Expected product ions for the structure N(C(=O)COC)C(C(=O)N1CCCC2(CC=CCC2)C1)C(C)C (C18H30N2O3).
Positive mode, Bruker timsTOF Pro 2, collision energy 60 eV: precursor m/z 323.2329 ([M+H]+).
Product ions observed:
152.144 → 100 C10H18N+,
93.070 → 87 C7H9+,
84.081 → 59 C5H10N+,
79.054 → 57 C6H7+,
81.070 → 55 C6H9+,
77.039 → 42 C6H5+,
91.055 → 41 C7H7+,
107.086 → 38 C8H11+
Collision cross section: 175.4
